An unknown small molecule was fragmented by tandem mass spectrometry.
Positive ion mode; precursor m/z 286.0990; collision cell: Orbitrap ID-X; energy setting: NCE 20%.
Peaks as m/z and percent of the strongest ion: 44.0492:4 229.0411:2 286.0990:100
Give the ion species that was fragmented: [M+H]+. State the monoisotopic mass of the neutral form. 285.0920. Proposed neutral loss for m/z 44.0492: C15H11ClO. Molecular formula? C17H16ClNO. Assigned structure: CN1CC2c3ccccc3Oc3ccc(Cl)cc3C2C1. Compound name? Asenapine.
